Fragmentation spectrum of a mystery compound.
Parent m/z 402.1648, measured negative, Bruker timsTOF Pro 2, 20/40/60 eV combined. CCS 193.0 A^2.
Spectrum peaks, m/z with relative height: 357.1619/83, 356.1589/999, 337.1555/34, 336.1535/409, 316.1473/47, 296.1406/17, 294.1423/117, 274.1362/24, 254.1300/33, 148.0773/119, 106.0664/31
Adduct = [M+HCOO]-
Formula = C17H22F3N3O2
Groups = amide, tertiary amine, benzene ring, pyrrolidine, trifluoromethyl
Smiles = CC(=O)Nc1ccc(C)c(C(=O)NCC2CCN(CC(F)(F)F)C2)c1
